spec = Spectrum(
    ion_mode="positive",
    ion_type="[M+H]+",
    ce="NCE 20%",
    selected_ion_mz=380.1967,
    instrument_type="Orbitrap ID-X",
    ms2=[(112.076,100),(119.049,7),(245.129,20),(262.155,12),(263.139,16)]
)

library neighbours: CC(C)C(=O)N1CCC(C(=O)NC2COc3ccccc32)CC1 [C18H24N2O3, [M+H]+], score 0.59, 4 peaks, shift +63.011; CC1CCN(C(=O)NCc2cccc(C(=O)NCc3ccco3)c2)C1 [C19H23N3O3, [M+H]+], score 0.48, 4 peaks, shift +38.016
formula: C22H25N3O3
rdbe: 12
smiles: O=C(NCc1ccccc1)C1CCN(C(=O)NC2COc3ccccc32)CC1
